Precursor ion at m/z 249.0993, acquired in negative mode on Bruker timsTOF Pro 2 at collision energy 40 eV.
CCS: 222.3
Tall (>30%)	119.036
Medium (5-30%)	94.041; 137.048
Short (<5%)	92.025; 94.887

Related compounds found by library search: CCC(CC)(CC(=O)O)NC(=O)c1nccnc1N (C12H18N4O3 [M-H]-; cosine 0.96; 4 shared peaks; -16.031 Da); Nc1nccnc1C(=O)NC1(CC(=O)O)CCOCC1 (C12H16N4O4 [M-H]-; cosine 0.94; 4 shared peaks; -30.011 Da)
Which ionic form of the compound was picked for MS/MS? [M-H]-
Assigned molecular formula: C11H14N4O3
Calculate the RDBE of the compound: 7
Which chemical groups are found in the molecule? carboxylic acid, amide
What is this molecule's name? rac-(1R,2S)-2-(3-aminopyrazine-2-amido)cyclopentane-1-carboxylic acid
Can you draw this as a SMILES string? Nc1nccnc1C(=O)NC1CCCC1C(=O)O
